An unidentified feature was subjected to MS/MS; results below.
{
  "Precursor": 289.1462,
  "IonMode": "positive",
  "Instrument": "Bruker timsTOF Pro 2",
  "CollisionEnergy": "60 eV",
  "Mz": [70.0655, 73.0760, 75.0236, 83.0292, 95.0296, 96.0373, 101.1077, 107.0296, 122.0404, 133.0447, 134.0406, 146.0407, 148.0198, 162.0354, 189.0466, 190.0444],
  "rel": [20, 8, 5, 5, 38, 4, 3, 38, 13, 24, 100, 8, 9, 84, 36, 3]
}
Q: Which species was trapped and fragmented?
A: [M+H]+
Q: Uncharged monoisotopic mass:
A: 288.1386
Q: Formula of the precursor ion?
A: C15H18FN4O+
Q: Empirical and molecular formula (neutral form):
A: C15H17FN4O
Q: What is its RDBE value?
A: 9
Q: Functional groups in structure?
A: amide; secondary amine; benzene ring; pyrrolidine; pyrazole; aryl fluoride
Q: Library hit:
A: 3-(4-fluorophenyl)-N-methyl-N-(pyrrolidin-3-yl)-1H-pyrazole-4-carboxamide
Q: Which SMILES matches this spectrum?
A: CN(C(=O)c1c[nH]nc1-c1ccc(F)cc1)C1CCNC1
